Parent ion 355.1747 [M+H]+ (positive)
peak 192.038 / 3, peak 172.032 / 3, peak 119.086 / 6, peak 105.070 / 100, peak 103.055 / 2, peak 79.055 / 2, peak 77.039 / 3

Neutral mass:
354.1667
Give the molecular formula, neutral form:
C17H21F3N4O
Assign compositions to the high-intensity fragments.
119.086 C9H11+, 105.070 C8H9+
Substructure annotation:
urea, benzene ring, pyrazole, trifluoromethyl
Proposed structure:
CC(C)Cc1ccccc1CNC(=O)Nc1cn(C)nc1C(F)(F)F
Instrument:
Bruker timsTOF Pro 2
Energy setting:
40 eV
CCS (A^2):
180.9
